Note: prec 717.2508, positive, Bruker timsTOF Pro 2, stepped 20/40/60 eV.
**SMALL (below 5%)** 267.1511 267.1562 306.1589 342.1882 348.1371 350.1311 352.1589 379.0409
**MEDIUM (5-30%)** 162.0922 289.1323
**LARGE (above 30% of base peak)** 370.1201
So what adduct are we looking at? [2M+Na]+
Molecular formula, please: C17H21N3O3S
Output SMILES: Cc1cc(C(=O)Nc2ccc(CS(N)(=O)=O)cc2)c(C)n1C1CC1
